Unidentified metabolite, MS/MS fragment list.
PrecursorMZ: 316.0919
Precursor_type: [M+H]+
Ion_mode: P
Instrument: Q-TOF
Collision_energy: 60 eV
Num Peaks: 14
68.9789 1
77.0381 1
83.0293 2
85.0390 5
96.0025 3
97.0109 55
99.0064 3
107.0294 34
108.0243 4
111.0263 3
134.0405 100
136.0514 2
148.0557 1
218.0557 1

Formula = C16H14FN3OS
Smiles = N#Cc1ccc(F)c(CN2CCNC(=O)C2c2cccs2)c1
Name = 4-fluoro-3-{[3-oxo-2-(thiophen-2-yl)piperazin-1-yl]methyl}benzonitrile
